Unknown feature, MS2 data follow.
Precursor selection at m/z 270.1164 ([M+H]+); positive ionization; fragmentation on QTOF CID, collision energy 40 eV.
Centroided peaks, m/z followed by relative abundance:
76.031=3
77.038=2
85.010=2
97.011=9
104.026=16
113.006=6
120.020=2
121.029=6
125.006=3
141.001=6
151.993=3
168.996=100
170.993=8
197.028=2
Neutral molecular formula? C13H19NO3S
Report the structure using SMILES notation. CCC(C)NC(=O)c1ccccc1S(=O)(=O)CC
Library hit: N-(butan-2-yl)-2-(ethanesulfonyl)benzamide
